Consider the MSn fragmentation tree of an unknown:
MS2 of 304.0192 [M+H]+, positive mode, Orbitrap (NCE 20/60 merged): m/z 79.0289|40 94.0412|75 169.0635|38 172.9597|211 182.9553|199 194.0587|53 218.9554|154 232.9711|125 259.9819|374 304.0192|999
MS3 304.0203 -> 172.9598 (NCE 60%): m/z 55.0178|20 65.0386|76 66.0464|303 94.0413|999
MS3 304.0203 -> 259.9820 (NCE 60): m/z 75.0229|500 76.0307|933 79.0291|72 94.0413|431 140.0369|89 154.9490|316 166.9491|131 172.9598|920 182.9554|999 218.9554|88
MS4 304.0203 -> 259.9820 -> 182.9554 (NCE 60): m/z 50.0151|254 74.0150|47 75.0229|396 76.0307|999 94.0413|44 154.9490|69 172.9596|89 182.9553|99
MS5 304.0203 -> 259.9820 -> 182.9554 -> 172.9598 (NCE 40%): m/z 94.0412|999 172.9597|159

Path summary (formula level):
C12H11BrN5+ -(CH4N2)-> C11H7BrN3+
Determine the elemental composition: C12H10BrN5. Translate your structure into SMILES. c12ncnc(NC)c1cnn2-c1cccc(Br)c1.
